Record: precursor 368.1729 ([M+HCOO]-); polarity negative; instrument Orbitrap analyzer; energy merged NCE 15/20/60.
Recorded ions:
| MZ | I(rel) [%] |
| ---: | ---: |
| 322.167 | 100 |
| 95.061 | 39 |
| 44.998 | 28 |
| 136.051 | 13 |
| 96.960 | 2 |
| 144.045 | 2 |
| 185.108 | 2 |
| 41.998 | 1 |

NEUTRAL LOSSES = CH2O2 (formic acid from the adduct) to 322.167
FORMULA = C18H21N5O
SMILES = Cc1cc(C)n(Cc2cccc(C(=O)Nc3c(C)n[nH]c3C)c2)n1
